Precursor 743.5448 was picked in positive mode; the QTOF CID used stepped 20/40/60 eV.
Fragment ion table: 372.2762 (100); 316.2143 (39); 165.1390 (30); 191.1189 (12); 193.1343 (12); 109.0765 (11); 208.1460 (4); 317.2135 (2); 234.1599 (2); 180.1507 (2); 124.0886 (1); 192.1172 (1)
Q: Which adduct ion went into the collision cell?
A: [2M+H]+
Q: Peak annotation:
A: 372.2762 C21H34N5O+; 316.2143 C17H26N5O+; 193.1343 C11H17N2O+; 191.1189 C11H15N2O+; 165.1390 C10H17N2+
Q: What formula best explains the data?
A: C21H33N5O
Q: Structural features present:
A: secondary amine; aniline nitrogen; pyridine; morpholine; pyrazole
Q: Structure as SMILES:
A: C1(C)CN(c2ccc(CNC(C)c3cnn(C(C)(C)C)c3C)cn2)CCO1
